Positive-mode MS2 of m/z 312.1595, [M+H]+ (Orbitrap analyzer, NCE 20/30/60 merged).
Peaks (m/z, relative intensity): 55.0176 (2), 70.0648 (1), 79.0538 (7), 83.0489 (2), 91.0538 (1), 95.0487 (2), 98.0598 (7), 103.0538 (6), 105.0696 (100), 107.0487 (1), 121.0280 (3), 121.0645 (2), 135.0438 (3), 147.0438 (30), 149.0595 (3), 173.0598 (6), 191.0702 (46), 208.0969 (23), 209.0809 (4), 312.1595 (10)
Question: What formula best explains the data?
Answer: C19H21NO3
Question: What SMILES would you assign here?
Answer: CC(NC(=O)CCC1COc2ccccc2O1)c1ccccc1
Question: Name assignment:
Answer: 3-(2,3-dihydro-1,4-benzodioxin-2-yl)-N-(1-phenylethyl)propanamide
